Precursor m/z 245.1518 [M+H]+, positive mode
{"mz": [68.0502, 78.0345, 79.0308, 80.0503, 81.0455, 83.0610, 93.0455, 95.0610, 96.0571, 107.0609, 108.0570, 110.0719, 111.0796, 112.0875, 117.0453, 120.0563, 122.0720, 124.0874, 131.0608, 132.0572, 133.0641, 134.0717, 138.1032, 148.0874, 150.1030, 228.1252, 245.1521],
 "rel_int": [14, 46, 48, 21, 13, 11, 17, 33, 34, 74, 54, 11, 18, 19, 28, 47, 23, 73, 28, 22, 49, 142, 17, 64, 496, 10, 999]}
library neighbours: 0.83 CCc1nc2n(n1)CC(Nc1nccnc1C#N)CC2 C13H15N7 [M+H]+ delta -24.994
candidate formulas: C12H16N6 (+3.6 ppm), C11H21ClN4 (-3.9 ppm), C6H18F2N6O2 (-5.8 ppm), C16H20O2 (-7.4 ppm), C11H20N2O4 (+9.1 ppm); 8 CHNOPSFCl formulas within 10 ppm
formula: C12H16N6
rdbe: 8
smiles: CCc1nc2n(n1)CC(Nc1cnccn1)CC2
instrument: Bruker timsTOF Pro 2
collision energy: stepped 20/40/60 eV
ccs: 160.5
